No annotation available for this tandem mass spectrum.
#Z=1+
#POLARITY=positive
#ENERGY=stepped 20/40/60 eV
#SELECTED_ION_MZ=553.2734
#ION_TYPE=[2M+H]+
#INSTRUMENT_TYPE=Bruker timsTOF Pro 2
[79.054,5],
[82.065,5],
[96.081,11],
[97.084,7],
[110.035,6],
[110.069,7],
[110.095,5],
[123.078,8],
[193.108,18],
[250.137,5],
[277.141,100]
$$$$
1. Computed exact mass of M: 276.1335
2. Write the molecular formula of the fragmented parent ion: C24H33N12O4+
3. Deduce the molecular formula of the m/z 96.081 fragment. C6H10N+
4. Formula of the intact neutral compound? C12H16N6O2
5. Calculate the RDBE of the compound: 8
6. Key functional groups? amide; pyrazole
7. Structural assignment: Cn1nncc1C(=O)NC1CCCC1Oc1cn[nH]c1
8. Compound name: 1-methyl-N-[(1S,2R)-2-(1H-pyrazol-4-yloxy)cyclopentyl]-1H-1,2,3-triazole-5-carboxamide
